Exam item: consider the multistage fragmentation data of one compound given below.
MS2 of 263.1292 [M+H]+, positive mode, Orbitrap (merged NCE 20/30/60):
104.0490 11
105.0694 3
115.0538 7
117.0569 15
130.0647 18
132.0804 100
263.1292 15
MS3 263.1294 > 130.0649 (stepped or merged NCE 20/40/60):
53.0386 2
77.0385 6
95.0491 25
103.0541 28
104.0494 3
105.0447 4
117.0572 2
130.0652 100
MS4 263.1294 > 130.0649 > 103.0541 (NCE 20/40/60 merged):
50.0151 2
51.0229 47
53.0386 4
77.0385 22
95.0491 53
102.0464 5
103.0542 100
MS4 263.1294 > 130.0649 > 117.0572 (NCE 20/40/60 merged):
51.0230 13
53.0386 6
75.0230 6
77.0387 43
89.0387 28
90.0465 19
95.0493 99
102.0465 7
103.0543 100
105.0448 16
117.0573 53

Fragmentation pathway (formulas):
C16H15N4+ -(C7H7N3)-> C9H8N+ -(CHN)-> C8H7+
C16H15N4+ -(C7H7N3)-> C9H8N+ -(CH)-> C8H7N+
Formula: C16H14N4
Smiles: N#Cc1cccc(N2CCC=C(c3ccncc3)C2)n1
